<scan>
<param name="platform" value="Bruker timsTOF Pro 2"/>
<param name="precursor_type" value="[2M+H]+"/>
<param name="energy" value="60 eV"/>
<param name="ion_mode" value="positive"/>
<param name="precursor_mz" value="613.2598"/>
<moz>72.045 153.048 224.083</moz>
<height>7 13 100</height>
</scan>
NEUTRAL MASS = 306.1247
FORMULA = C15H19ClN4O
FRAGMENTS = 224.083 C12H15ClNO+, 153.048 C9H10Cl+, 72.045 C3H6NO+
GROUPS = amide; benzene ring; aryl chloride
SMILES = Cc1nncn1CCNC(=O)C(C)(C)c1cccc(Cl)c1
NAME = 2-(3-chlorophenyl)-2-methyl-N-[2-(3-methyl-4H-1,2,4-triazol-4-yl)ethyl]propanamide
